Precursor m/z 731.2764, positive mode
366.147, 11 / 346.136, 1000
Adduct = [2M+H]+
Neutral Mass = 365.1351
Formula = C18H18F3N3O2
Precursor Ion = C36H37F6N6O4+
Fragments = 346.136 C18H18F2N3O2+
Groups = amide; aniline nitrogen; benzene ring; pyridine; piperazine; trifluoromethyl
Smiles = c1(N2CCN(C(=O)c3cc(C)nc(O)c3)CC2)ccc(C(F)(F)F)cc1
Instrument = Bruker timsTOF Pro 2
Collision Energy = 40 eV
Ccs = 257.3
